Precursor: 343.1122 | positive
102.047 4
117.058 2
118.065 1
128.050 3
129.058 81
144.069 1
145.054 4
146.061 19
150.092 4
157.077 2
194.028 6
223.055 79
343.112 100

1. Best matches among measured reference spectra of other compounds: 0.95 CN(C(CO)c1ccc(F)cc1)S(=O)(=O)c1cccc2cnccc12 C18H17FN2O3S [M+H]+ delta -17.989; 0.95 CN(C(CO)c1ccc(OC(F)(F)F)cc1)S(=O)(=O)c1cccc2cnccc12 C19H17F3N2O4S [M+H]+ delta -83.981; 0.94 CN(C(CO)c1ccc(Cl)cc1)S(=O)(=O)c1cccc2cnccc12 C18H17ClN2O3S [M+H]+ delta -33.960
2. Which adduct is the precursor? [M+H]+
3. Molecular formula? C18H18N2O3S
4. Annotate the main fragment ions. 194.028 C9H8NO2S+; 150.092 C9H12NO+; 129.058 C9H7N+; 128.050 C9H6N+; 102.047 C8H6+
5. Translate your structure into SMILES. CN(C(CO)c1ccccc1)S(=O)(=O)c1cccc2cnccc12
6. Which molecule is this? N-(2-hydroxy-1-phenylethyl)-N-methylisoquinoline-5-sulfonamide
7. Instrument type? Bruker timsTOF Pro 2
8. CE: 20/40/60 eV combined
9. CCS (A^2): 180.1
